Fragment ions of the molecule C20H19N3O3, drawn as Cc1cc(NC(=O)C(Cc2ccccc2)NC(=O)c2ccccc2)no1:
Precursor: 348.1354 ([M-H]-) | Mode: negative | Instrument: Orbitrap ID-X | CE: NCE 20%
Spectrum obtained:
strong (>30%): 97.0399 306.1228
medium (5-30%): 96.0195 158.0474 159.0552 215.0685 250.0856
weak (<5%): 227.0810 263.1173
